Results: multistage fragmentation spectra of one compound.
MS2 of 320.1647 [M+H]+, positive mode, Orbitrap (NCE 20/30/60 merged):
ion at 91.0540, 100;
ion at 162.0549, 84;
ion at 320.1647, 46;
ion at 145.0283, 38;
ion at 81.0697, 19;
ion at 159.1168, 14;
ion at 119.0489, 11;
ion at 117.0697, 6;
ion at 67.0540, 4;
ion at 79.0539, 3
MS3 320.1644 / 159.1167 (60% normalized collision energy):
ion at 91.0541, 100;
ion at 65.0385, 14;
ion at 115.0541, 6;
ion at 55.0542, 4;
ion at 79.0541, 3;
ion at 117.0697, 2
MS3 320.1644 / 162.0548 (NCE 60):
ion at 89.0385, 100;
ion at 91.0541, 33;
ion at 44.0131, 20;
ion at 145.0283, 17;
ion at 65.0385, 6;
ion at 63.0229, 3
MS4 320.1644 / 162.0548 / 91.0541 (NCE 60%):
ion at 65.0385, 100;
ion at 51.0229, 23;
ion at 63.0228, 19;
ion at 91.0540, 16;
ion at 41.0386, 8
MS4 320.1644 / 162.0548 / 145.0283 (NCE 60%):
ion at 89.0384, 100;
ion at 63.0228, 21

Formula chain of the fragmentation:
C21H22NO2+, minus C9H7NO2 gives C12H15+
C21H22NO2+, minus C12H14 gives C9H8NO2+, minus C2HNO2 gives C7H7+
C21H22NO2+, minus C12H14 gives C9H8NO2+, minus H3N gives C9H5O2+
1. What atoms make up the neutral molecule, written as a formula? C21H21NO2
2. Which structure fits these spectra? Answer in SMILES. O=C(NCC1(c2ccccc2)CCCC1)c1cc2ccccc2o1
